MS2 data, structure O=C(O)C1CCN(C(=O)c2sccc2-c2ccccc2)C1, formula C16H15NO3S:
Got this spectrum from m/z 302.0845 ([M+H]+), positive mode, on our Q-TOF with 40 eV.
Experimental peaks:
115.0549:28 159.0269:28 187.0219:100
